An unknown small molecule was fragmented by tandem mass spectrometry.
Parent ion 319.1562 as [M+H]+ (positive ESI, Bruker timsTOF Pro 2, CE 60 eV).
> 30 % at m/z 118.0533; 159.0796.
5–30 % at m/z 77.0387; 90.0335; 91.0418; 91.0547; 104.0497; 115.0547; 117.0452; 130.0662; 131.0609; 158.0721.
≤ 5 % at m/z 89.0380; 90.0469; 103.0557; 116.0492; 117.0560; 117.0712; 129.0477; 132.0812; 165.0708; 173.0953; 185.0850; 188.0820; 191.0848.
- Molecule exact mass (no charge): 318.1481
- Deduce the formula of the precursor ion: C19H19N4O+
- Label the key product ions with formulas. 158.0721 C9H8N3+; 130.0662 C9H8N+; 115.0547 C9H7+; 104.0497 C7H6N+; 91.0547 C7H7+; 91.0418 C6H5N+; 90.0335 C6H4N+; 77.0387 C6H5+
- Can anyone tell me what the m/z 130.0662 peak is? C9H8N+
- Which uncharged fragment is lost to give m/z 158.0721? C10H11NO
- Telltale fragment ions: 77.0387 = phenyl
- What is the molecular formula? C19H18N4O
- Rings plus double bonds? 13
- Which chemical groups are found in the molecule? amide; benzene ring
- Identify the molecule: 4-(5-methyl-4H-1,2,4-triazol-3-yl)-N-(1-phenylcyclopropyl)benzamide
- Structure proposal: Cc1nnc(-c2ccc(C(=O)NC3(c4ccccc4)CC3)cc2)[nH]1
